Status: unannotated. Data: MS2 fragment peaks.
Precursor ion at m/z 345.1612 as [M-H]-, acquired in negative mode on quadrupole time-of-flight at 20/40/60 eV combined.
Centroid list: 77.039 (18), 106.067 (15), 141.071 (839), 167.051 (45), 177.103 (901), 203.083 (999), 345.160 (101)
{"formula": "C22H22N2O2", "smiles": "CC(NC(=O)Cc1cccc2ccccc12)C(=O)NCc1ccccc1", "name": "N-benzyl-2-[2-(naphthalen-1-yl)acetamido]propanamide"}
